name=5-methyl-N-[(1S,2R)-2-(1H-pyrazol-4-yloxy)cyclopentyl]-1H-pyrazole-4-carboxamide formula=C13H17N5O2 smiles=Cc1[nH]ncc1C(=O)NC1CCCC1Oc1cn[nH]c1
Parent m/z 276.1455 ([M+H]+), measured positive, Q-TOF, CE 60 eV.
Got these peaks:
Ion m/z	Intensity	annotation
82.0288	8	C4H4NO+
84.0810	7	C5H10N+
109.0398	100	C5H5N2O+
Collision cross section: 167.5
